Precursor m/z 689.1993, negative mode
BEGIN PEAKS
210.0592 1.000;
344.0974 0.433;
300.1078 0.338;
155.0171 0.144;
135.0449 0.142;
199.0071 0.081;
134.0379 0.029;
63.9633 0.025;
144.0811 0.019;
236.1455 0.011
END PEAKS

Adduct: [2M-H]-. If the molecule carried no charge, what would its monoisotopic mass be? 345.1035. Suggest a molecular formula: C18H19NO4S. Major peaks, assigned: 344.0974 C18H18NO4S-; 210.0592 C10H12NO2S-; 199.0071 C8H7O4S-; 155.0171 C7H7O2S-; 135.0449 C8H7O2-. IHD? 10. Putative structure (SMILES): CC1CN(S(=O)(=O)Cc2cccc(C(=O)O)c2)Cc2ccccc21. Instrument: Bruker timsTOF Pro 2. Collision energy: 60 eV. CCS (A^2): 244.1.
